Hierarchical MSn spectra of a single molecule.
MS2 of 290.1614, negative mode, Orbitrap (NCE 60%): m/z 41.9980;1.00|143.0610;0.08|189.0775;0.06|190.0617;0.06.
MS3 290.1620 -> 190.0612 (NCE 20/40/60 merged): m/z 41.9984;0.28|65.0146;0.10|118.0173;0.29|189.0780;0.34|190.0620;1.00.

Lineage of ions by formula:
C14H20N5O2- -(C5H12N2)-> C9H8N3O2-
Adduct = [M-H]-
Formula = C14H21N5O2
Smiles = CN(C)C(=O)c1cc(NC(=O)N2CC(N(C)C)C2)ccn1
